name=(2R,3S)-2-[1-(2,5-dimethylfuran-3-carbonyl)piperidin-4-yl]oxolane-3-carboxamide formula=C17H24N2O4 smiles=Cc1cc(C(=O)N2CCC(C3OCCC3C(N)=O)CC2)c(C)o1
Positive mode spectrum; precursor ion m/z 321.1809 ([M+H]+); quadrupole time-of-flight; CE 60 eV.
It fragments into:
- s (over 30%): 81.0334 [C5H5O+] 123.0446 [C7H7O2+]
- m (5 to 30%): 95.0489 [C6H7O+]
- w (up to 5%): 67.0537 [C5H7+]
Collision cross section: 173.7
